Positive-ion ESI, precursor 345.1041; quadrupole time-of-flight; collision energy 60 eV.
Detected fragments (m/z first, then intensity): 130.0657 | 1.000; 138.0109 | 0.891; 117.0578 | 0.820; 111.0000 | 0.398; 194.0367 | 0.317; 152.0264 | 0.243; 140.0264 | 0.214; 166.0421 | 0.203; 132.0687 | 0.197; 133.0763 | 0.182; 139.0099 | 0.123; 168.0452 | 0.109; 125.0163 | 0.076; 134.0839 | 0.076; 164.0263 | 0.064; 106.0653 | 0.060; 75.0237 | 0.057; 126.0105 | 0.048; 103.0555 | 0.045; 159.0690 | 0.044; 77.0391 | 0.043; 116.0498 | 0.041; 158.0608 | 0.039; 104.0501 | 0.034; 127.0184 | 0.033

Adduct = [M+H]+
Formula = C15H21ClN2O3S
Smiles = CC(C)(C)CS(=O)(=O)NC1CC(=O)N(c2ccccc2Cl)C1
